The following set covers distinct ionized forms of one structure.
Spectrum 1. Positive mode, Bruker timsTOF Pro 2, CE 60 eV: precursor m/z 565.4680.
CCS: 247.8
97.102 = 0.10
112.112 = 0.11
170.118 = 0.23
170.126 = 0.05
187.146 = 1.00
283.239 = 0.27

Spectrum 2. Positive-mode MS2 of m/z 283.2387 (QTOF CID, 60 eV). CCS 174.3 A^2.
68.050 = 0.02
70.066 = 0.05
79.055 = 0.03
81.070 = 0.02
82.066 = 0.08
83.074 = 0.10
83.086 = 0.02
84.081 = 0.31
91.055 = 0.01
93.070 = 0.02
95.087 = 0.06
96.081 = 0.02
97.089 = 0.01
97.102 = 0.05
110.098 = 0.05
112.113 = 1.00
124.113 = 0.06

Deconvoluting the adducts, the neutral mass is 282.2304 from 565.4680 as [2M+H]+; 282.2314 from 283.2387 as [M+H]+.
Give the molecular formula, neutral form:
C16H30N2O2
Major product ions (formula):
from the [M+H]+ precursor, 124.113 C8H14N+; 112.113 C7H14N+; 84.081 C5H10N+; 83.074 C5H9N+; 82.066 C5H8N+
Structure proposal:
CC(N)C1CCCN(C(=O)COC2CCCCC2C)C1
